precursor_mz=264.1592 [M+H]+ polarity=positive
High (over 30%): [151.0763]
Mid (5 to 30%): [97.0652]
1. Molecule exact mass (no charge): 263.1521
2. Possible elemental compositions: C13H23F2NS (0.0 ppm), C15H21NO3 (-0.8 ppm), C11H17N7O (+9.4 ppm); 9 CHNOPSFCl formulas within 10 ppm
3. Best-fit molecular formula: C15H21NO3
4. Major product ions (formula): 151.0763 C9H11O2+; 97.0652 C6H9O+
5. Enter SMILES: COc1ccc(CNC(=O)C2CC2(C)C)cc1OC
6. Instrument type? Bruker timsTOF Pro 2
7. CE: 20 eV
8. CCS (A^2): 164.4
